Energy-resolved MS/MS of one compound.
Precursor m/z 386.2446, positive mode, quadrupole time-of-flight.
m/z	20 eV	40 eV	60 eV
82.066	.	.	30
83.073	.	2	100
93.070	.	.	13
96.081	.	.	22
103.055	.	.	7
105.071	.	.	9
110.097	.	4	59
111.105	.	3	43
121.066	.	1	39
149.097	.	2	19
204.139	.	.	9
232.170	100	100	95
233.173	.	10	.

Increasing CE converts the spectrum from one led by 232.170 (C15H22NO+) to one led by 83.073 (C5H9N+).
Question: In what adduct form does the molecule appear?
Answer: [M+H]+
Question: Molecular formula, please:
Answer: C22H31N3O3
Question: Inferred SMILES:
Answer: c1cc(CC)cc(OCCN2CCCCC2c2nnc(C3CCOCC3)o2)c1
